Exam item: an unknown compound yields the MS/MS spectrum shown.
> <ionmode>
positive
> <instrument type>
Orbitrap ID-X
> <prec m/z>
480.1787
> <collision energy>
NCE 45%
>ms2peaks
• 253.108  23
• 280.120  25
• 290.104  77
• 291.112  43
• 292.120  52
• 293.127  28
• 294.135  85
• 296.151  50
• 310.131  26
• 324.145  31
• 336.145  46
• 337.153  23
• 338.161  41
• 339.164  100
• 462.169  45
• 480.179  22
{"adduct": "[M+H]+", "formula": "C25H26ClN5O3", "smiles": "Cc1cc(N2CCOCC2)cc2[nH]c(-c3c(NCC(O)c4cccc(Cl)c4)cc[nH]c3=O)nc12"}
